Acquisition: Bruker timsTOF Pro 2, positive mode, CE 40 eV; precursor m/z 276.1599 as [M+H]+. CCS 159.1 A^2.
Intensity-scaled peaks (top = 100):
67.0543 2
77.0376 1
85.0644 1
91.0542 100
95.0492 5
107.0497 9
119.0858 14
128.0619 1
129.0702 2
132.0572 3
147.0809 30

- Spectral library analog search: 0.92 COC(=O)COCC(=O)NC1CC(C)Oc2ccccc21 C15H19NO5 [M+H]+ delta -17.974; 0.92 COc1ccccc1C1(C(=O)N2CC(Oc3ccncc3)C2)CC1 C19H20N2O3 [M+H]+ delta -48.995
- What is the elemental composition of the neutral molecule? C16H21NO3
- What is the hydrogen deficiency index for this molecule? 7
- Proposed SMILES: C1Oc2ccccc2C1C(C)NC(=O)C1(O)CCCC1
